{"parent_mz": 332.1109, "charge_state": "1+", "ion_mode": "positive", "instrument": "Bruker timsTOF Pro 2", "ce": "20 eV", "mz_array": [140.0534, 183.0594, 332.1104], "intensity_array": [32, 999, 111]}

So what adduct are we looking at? [M+H]+
Neutral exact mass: 331.1024
Write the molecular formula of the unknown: C13H21N3O3S2
Can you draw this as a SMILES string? Cc1nc(CCNC(=O)N2CCS(=O)(=O)CC2C)sc1C
